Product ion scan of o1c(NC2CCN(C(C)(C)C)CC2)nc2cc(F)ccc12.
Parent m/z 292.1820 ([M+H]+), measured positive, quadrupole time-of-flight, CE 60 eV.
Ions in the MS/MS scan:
mz: [153.047, 111.025, 83.030, 84.082, 98.041, 82.066, 126.036]
abundance: [100, 40, 19, 14, 4, 3, 2]
